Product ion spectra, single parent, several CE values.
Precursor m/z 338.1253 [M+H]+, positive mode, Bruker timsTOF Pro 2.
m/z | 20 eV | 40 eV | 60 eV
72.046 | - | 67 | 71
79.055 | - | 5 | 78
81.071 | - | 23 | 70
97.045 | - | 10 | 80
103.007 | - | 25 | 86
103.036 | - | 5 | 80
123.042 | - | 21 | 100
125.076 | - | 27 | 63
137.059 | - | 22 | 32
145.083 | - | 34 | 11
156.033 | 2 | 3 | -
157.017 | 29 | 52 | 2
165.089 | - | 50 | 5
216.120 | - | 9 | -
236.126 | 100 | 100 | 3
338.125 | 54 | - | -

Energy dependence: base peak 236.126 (C11H17F3NO+) at low CE -> 123.042 (C5H6F3+) at high CE.
Key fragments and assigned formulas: 236.126 C11H17F3NO+, 165.089 C8H12F3+, 157.017 C6H6ClN2O+, 145.083 C8H11F2+, 137.059 C6H8F3+, 125.076 C8H10F+, 123.042 C5H6F3+, 103.036 C5H5F2+
Which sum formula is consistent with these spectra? C14H19ClF3N3O
Compound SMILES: C1CCCC(NC(=O)CCn2cc(Cl)cn2)C1CC(F)(F)F
